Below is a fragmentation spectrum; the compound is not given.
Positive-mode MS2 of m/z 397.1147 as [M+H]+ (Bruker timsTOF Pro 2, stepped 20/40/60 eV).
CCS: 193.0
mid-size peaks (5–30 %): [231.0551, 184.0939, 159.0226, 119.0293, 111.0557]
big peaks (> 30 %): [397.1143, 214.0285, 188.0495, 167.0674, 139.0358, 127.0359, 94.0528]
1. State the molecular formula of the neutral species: C17H18F2N4O3S
2. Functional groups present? sulfonamide; urea; benzene ring; pyridine; aryl fluoride
3. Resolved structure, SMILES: CNS(=O)(=O)c1ccc(NC(=O)NCC2(c3ccc(F)cc3F)CC2)nc1
